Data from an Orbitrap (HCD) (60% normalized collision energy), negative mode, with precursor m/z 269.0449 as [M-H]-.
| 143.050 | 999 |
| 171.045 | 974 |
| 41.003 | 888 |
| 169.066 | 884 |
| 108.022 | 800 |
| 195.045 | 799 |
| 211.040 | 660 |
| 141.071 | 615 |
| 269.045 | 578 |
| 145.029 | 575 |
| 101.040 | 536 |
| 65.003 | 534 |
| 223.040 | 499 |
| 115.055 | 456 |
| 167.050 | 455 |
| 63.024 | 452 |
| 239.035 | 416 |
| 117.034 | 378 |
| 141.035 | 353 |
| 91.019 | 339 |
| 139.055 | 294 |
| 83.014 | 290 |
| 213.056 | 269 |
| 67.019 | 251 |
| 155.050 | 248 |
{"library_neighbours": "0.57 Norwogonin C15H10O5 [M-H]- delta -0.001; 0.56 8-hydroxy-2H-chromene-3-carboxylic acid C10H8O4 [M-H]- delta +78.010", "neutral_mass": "270.0528", "formula": "C15H10O5", "fragments": "223.040 C14H7O3-", "class": "Flavones", "smiles": "O=c1c(O)c(-c2ccccc2)oc2cc(O)cc(O)c12", "name": "Galangin"}
